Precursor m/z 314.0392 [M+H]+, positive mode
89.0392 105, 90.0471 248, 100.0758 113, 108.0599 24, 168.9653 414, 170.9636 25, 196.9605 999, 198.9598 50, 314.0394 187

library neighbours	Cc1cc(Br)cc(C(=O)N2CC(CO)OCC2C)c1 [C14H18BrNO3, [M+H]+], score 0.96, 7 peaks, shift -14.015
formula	C13H16BrNO3
fragments	196.9605 C8H6BrO+, 168.9653 C7H6Br+, 90.0471 C7H6+
smiles	Cc1ccc(Br)c(C(=O)N2CC(O)CC2CO)c1
name	(3R,5S)-1-(2-bromo-5-methylbenzoyl)-5-(hydroxymethyl)pyrrolidin-3-ol
instrument	Bruker timsTOF Pro 2
collision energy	20/40/60 eV combined
ccs	158.7
